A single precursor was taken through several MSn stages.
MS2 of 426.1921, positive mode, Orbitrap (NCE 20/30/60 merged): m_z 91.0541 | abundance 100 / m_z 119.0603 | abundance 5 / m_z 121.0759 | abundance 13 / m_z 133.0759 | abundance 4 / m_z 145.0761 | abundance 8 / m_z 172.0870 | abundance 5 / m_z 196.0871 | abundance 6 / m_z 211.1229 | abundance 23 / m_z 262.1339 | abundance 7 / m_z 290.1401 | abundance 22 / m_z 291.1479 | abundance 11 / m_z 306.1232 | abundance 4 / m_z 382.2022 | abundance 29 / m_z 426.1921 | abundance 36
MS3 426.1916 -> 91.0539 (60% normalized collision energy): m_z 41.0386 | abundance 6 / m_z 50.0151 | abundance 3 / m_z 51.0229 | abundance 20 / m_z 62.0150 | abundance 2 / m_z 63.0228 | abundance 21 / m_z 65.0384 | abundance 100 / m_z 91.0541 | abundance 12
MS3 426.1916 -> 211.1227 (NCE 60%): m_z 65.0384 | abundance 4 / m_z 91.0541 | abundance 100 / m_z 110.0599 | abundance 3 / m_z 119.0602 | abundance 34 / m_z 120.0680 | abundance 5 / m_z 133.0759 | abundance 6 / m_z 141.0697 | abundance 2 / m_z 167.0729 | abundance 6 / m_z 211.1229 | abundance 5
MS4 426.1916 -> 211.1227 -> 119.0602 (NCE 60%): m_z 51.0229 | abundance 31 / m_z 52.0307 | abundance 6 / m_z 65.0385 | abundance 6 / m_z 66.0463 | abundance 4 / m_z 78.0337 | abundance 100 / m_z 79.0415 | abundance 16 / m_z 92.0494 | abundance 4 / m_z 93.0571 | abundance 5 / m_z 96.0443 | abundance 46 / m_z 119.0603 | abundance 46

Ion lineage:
C25H24N5O2+ -(C18H17N5O2)-> C7H7+
ADDUCT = [M+H]+
FORMULA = C25H23N5O2
NAME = BENZYL 3-[4-(PYRIDIN-2-YL)PIPERAZIN-1-YL]QUINOXALINE-2-CARBOXYLATE
SMILES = O=C(OCc1ccccc1)c1nc2ccccc2nc1N1CCN(c2ccccn2)CC1
